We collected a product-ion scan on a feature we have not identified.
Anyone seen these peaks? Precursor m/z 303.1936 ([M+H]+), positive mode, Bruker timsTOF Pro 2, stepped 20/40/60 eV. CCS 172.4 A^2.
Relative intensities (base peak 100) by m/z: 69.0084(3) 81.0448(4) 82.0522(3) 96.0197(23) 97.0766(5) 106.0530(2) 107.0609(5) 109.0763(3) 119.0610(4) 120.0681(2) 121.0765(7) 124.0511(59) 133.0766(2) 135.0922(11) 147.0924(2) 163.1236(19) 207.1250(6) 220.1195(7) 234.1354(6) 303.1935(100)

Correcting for [M+H]+, the parent compound comes out at 303.1936 - 1.0073 = 302.1863 Da.
Within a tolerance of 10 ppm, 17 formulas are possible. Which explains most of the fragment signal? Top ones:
C12H23FN6O2 -1.1 ppm, 83%
C15H22N6O +2.7 ppm, 97%
C13H27N4O2P -2.8 ppm, 81%
C12H26N6OS -8.5 ppm, 81%
The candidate C15H22N6O wins on explained fragment intensity; error +2.7 ppm, RDBE 8.
Can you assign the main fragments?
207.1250 C10H15N4O+, loss of C5H8N2
163.1236 C10H15N2+, loss of C5H8N4O
135.0922 C8H11N2+, loss of C7H12N4O
124.0511 C5H6N3O+, loss of C10H17N3
121.0765 C7H9N2+, loss of C8H14N4O
107.0609 C6H7N2+, loss of C9H16N4O
97.0766 C5H9N2+, loss of C10H14N4O
96.0197 C3H2N3O+, loss of C12H21N3
81.0448 C4H5N2+, loss of C11H18N4O
Q: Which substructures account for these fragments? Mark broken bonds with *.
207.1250 *C1CCCCN1C(=O)c1cnn(CC)n1
163.1236 *CCCCC(*)c1nccn1CC
135.0922 *CCC(*)c1nccn1CC
124.0511 *C(=O)c1cnn(CC)n1
We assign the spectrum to 2-(1-ethyl-1H-imidazol-2-yl)-1-(2-ethyl-2H-1,2,3-triazole-4-carbonyl)piperidine, formula C15H22N6O, SMILES c1(C2CCCCN2C(=O)c2cnn(CC)n2)nccn1CC.
